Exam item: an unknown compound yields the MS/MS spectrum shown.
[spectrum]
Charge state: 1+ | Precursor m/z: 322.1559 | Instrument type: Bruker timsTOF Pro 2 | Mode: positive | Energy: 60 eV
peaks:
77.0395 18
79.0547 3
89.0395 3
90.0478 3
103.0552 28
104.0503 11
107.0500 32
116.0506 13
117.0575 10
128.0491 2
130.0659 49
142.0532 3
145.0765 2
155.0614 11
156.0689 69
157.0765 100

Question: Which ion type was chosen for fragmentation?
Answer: [M+H]+
Question: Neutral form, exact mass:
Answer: 321.1477
Question: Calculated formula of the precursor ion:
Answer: C19H20N3O2+
Question: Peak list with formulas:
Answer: 157.0765 C10H9N2+, 156.0689 C10H8N2+, 130.0659 C9H8N+, 107.0500 C7H7O+, 103.0552 C8H7+
Question: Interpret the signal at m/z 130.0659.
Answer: C9H8N+
Question: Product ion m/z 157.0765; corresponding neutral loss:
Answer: C9H11NO2
Question: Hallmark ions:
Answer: 107.0500 = hydroxybenzyl, 77.0395 = phenyl
Question: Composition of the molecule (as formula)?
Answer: C19H19N3O2
Question: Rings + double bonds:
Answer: 12
Question: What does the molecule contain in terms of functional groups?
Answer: amide, phenol, benzene ring, imidazole
Question: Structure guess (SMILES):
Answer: O=C(CCc1ccc(O)cc1)NCc1nccn1-c1ccccc1
Question: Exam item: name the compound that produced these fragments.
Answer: 3-(4-hydroxyphenyl)-N-[(1-phenyl-1H-imidazol-2-yl)methyl]propanamide
